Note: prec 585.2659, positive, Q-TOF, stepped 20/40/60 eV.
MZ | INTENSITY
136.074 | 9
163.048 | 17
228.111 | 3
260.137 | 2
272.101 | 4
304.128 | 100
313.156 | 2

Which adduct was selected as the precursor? [2M+Na]+
What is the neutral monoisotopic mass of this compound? 281.1376
MolecularFormula: C13H19N3O4
Annotated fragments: 304.128 C13H19N3NaO4+, 272.101 C12H15N3NaO3+, 136.074 C6H11NNaO+
Which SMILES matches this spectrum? COCC1(C(=O)O)CCCN1C(=O)c1cc(C)n(C)n1
